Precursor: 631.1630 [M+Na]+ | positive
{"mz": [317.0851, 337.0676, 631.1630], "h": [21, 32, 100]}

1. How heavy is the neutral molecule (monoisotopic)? 608.1741
2. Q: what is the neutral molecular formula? C28H32O15
3. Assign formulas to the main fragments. 337.0676 C17H14NaO6+, 317.0851 C11H18NaO9+
4. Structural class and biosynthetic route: Shikimates and Phenylpropanoids / Isoflavonoids
5. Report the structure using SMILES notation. COc1ccc(-c2coc3cc(OC4OC(COC5OCC(O)C(O)C5O)C(O)C(O)C4O)c(OC)c(O)c3c2=O)cc1
6. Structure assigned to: Kakkalide
7. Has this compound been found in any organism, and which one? Pueraria montana
8. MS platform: Orbitrap ID-X
9. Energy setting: NCE 20/45/60 merged
